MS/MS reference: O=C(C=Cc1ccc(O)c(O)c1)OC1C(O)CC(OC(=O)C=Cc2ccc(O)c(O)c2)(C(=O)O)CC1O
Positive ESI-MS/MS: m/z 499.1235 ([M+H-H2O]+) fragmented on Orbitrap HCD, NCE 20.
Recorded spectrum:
strong (>30%): 163.0386 [C9H7O3+]
medium (5-30%): 319.0812 [C16H15O7+] 323.0471
